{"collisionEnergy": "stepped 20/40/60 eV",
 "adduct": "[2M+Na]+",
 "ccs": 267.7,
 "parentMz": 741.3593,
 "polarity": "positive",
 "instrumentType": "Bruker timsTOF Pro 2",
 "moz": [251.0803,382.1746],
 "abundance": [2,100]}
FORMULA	C19H25N3O4
FRAGMENTS	382.1746 C19H25N3NaO4+
SMILES	c1c(C(C)C)cccc1-n1cc(O)c(C(=O)N2CC(OC)CC2CO)n1
